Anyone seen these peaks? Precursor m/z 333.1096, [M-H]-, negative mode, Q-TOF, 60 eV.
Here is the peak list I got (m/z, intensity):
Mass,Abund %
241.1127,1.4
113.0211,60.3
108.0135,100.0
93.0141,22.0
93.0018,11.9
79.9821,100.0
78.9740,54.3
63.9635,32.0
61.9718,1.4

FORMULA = C14H20F2N2O3S
SMILES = O=C(CNS(=O)(=O)CC)NC(c1ccc(F)c(F)c1)C(C)C
